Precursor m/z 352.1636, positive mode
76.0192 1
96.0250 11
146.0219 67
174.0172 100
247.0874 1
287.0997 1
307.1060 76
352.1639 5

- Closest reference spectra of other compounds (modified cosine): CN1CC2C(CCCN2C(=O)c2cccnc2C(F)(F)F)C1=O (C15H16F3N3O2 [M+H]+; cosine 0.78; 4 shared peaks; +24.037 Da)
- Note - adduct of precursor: [M+H]+
- Determine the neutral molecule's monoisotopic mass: 351.1558
- Which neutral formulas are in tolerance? C18H20F3N3O (+1.4 ppm), C17H25ClF3NO (-3.9 ppm), C13H23F2N5O2S (+6.5 ppm), C10H22ClN9O3 (+8.3 ppm); 53 CHNOPSFCl formulas within 10 ppm
- MolecularFormula: C18H20F3N3O
- Molecular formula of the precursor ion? C18H21F3N3O+
- MS2 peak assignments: 307.1060 C16H14F3N2O+; 174.0172 C7H3F3NO+; 146.0219 C6H3F3N+
- What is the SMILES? c1cc(C)ccc1C(CNC(=O)c1cccnc1C(F)(F)F)N(C)C
- MS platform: Bruker timsTOF Pro 2
- Collision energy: 20/40/60 eV combined
- Collision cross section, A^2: 178.5
